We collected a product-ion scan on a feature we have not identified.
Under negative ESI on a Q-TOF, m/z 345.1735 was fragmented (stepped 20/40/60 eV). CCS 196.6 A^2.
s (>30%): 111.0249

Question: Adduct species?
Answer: [M-H]-
Question: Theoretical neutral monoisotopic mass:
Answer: 346.1805
Question: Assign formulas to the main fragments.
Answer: 111.0249 C6H4FO-
Question: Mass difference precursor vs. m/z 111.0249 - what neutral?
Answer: C12H18N4O
Question: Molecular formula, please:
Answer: C18H23FN4O2
Question: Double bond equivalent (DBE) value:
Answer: 9
Question: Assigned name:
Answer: 3-cyclopropyl-5-[(2S,4R)-1-[2-(2-fluorophenoxy)ethyl]-4-methoxypyrrolidin-2-yl]-1H-1,2,4-triazole
Question: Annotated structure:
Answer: COC1CC(c2nc(C3CC3)n[nH]2)N(CCOc2ccccc2F)C1
